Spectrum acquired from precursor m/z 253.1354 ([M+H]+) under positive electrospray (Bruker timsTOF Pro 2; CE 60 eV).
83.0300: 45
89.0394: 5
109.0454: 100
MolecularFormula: C13H17FN2O2. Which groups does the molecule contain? urea; benzene ring; aryl fluoride. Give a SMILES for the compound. NC(=O)N(Cc1cccc(F)c1)CC1CCCO1.
